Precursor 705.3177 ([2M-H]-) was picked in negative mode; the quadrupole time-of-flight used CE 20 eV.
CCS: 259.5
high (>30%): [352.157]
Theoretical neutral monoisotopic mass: 353.1627
Formula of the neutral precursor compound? C21H23NO4
Elemental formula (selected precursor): C42H45N2O8-
